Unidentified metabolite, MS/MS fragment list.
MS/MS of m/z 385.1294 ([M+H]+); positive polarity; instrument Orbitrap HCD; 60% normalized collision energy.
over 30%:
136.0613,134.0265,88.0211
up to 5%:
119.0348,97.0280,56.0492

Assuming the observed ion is [M+H]+, M is 385.1294 - 1.0073 = 384.1221 Da.
Entry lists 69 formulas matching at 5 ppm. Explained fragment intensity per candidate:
C14H20N6O5S +1.4 ppm, 100%
C11H21FN6O6S -1.6 ppm, 99%
C12H22F2N6O2S2 +2.0 ppm, 99%
Looks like C14H20N6O5S is the answer: fragments fit, +1.4 ppm, RDBE 8.
Breaking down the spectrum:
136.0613 C5H6N5+, loss of C9H15NO5S; protonated adenine
134.0265 C4H8NO2S+, loss of C10H13N5O3
97.0280 C5H5O2+, loss of C9H16N6O3S
88.0211 C3H6NS+, loss of C11H15N5O5
What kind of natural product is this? Carbohydrates / Nucleosides
Occurs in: Homo sapiens, Arabidopsis thaliana
Everything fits S-adenosylhomocysteine, C14H20N6O5S, SMILES Nc1ncnc2c1ncn2C1OC(CSCCC(N)C(=O)O)C(O)C1O.
